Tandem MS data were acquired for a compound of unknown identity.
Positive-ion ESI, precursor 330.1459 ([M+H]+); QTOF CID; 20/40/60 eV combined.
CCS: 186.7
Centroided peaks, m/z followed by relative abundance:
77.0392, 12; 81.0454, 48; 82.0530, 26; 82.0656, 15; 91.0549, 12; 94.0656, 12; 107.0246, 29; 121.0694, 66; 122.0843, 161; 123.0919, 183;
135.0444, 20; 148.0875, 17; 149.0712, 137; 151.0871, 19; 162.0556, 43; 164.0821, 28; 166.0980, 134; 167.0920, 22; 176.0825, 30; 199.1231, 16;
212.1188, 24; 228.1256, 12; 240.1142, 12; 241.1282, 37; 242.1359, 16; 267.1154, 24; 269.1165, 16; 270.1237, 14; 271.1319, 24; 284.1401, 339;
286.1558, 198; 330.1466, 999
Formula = C17H19N3O4
Smiles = C1CCc2ncc(C(=O)NC(C(=O)O)c3cccc(OC)c3)n2C1
Name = (2S)-2-({5H,6H,7H,8H-imidazo[1,2-a]pyridin-3-yl}formamido)-2-(3-methoxyphenyl)acetic acid
